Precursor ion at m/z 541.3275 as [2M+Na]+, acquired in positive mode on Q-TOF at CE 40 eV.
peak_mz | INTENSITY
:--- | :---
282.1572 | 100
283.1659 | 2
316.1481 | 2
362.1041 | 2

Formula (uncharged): C15H21N3O
